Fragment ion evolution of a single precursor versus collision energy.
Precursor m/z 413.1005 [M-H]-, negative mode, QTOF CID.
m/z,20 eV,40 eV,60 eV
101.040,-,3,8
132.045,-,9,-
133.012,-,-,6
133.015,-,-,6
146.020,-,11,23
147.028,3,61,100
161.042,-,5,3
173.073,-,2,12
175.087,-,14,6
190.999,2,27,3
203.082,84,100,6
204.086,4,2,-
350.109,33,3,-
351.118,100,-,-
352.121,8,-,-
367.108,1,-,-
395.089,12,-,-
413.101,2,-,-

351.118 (C20H19N2O2S-) rules the low-energy spectrum, and 147.028 (C9H7S-) rules the high-energy one.
FRAGMENTS	395.089 C21H19N2O2S2-, 351.118 C20H19N2O2S-, 350.109 C20H18N2O2S-, 203.082 C11H11N2O2-, 190.999 C10H7S2-, 175.087 C10H11N2O-, 173.073 C10H9N2O-, 147.028 C9H7S-
FORMULA	C21H22N2O3S2
NAME	N-{[3-(ethylcarbamoyl)phenyl]methyl}-3-(methanesulfinylmethyl)-1-benzothiophene-2-carboxamide
SMILES	CCNC(=O)c1cccc(CNC(=O)c2sc3ccccc3c2CS(C)=O)c1
